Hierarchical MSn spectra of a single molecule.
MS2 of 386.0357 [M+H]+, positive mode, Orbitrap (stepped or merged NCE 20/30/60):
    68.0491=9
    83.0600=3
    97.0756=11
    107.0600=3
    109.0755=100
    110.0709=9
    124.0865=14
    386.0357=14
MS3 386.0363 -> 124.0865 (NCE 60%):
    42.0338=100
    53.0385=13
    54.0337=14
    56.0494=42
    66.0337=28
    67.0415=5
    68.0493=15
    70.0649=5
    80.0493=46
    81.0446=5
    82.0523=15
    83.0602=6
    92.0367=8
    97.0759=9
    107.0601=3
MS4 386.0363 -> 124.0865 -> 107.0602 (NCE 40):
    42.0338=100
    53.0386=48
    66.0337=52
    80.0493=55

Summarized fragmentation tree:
C14H17IN3O2+ -(C8H7IO2)-> C6H10N3+ -(H3N)-> C6H7N2+
Which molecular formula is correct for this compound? C14H16IN3O2
Propose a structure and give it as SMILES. n1(C)cc(CNC(=O)COc2ccc(I)cc2)c(C)n1
